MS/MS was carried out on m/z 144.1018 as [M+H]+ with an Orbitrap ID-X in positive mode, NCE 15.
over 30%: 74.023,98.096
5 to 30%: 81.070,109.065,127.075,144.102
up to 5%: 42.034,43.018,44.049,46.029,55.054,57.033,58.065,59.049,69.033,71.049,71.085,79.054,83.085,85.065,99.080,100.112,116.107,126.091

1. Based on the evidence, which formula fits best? C7H13NO2
2. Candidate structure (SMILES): CC(C1CC1)C(N)C(=O)O
3. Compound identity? C7H13NO2
4. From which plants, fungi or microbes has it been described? Amanita castanopsidis
